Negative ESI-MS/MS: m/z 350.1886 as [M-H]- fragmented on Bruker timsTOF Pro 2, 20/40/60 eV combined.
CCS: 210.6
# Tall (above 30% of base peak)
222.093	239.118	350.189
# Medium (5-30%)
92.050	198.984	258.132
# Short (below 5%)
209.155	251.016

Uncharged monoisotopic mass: 351.1947
Which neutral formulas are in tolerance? C21H25N3O2 (+3.4 ppm), C17H31ClFNO3 (-5.0 ppm), C18H29ClF3N (+5.2 ppm), C13H29N5O4S (+5.3 ppm); 30 CHNOPSFCl formulas within 10 ppm
Give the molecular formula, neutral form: C21H25N3O2
Exercise: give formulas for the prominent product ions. 239.118 C15H15N2O-; 222.093 C15H12NO-; 92.050 C6H6N-
Which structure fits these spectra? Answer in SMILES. O=C(CC1CCCN1)NC(Cc1ccccc1)C(=O)Nc1ccccc1
Title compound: N,3-diphenyl-2-[2-(pyrrolidin-2-yl)acetamido]propanamide
